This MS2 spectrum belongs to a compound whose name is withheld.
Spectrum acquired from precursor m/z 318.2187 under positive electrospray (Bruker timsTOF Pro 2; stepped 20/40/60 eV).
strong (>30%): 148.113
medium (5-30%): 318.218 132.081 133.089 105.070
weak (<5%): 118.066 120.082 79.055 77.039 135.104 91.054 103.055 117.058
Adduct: [M+H]+
Precursor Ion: C18H28N3O2+
Formula: C18H27N3O2
Rdbe: 7
Groups: amide, aniline nitrogen, benzene ring, piperidine
Smiles: CC(=O)N1CCC(NC(=O)CN(C)c2cc(C)ccc2C)CC1
Name: N-(1-acetylpiperidin-4-yl)-2-[(2,5-dimethylphenyl)(methyl)amino]acetamide
